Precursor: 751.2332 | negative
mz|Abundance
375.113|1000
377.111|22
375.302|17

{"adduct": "[2M-H]-", "neutral_mass": "376.1205", "formula": "C17H20N4O4S", "instrument": "Bruker timsTOF Pro 2", "collision_energy": "20 eV", "ccs": "263.8"}
